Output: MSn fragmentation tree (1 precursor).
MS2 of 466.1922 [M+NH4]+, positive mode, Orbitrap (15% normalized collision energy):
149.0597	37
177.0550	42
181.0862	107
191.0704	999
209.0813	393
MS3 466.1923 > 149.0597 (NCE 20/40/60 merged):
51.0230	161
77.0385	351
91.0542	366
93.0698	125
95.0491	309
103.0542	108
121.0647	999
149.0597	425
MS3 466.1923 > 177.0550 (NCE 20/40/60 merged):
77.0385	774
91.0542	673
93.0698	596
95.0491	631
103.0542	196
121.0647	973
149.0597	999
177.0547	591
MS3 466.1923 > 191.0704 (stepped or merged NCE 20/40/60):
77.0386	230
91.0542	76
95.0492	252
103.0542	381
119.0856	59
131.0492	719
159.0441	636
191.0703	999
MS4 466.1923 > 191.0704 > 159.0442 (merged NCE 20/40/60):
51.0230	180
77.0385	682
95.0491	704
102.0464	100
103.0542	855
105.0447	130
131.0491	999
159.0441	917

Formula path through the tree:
C19H32NO12+ -(C10H23NO10)-> C9H9O2+
C19H32NO12+ -(C9H23NO9)-> C10H9O3+
C19H32NO12+ -(C8H21NO9)-> C11H11O3+ -(CH4O)-> C10H7O2+
FORMULA	C19H28O12
CLASS	Lipids and lipid-like molecules > Prenol lipids > Terpene glycosides
SMILES	C1(O)C(O)C(CO)OC(OC2OC=C(C(=O)OC)C3C(O)CC(C)(OC(C)=O)C23)C1O
